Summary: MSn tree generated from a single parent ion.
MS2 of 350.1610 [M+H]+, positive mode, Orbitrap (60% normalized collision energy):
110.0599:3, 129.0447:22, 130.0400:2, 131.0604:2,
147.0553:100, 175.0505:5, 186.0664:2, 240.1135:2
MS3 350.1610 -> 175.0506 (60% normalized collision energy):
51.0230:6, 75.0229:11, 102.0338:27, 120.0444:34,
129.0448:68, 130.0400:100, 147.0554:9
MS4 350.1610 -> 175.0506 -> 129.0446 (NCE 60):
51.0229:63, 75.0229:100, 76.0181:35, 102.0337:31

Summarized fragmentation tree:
C19H20N5O2+ -(C10H13N3)-> C9H7N2O2+ -(CH2O2)-> C8H5N2+
Q: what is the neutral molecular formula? C19H19N5O2. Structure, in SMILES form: Cc1ccc(OC2CCCN(C(=O)c3cnc4ccccc4n3)C2)nn1.
